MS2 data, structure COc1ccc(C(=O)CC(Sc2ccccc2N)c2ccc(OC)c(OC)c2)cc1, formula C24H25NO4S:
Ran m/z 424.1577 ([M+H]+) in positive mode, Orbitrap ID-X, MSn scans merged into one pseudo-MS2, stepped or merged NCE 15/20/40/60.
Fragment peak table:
[51.0229,9.5];[53.0385,2.6];[63.0228,5.5];[64.0307,9.7];[77.0385,35.3];[79.0542,3.3];[92.0256,27.1];[95.0490,18.5];[107.0490,3.2];[125.0595,6.0];[135.0438,100.0]
